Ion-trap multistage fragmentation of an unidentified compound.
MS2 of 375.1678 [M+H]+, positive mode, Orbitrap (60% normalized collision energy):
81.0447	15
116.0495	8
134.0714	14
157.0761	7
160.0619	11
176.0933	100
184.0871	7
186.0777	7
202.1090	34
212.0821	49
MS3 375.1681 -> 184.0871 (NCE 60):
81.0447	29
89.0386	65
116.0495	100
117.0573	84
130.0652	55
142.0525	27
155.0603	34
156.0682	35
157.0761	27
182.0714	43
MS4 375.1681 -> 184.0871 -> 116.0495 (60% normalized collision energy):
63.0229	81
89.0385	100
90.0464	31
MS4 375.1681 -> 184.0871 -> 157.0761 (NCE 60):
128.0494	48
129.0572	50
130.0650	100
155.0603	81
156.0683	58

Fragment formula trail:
C19H19N8O+ -(C8H9N5O)-> C11H10N3+ -(CHN)-> C10H9N2+
Question: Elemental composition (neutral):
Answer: C19H18N8O
Question: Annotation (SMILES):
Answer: Cc1nc2ncnn2c(N2CC(n3nc(-c4ccncc4)ccc3=O)C2)c1C
